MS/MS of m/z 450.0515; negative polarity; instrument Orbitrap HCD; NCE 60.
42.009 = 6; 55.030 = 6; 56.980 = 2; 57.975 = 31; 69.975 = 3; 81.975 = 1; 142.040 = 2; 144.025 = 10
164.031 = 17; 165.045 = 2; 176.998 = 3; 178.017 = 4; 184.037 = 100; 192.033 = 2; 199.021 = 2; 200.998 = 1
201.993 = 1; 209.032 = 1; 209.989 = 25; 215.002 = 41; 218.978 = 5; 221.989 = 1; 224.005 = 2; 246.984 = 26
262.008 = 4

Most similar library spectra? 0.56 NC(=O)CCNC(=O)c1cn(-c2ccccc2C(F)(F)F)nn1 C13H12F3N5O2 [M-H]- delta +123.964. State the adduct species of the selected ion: [M-H]-. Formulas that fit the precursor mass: C10H23Cl2F3N5O3PS (-0.1 ppm), C18H13ClF3N7S (-1.3 ppm), C12H17F4N5O5S2 (-4.3 ppm); 174 CHNOPSFCl formulas within 5 ppm. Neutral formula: C18H13ClF3N7S. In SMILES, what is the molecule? c1cc(C(F)(F)F)ccc1-n1nnnc1CSc1nnc(-c2ccccc2Cl)n1C.
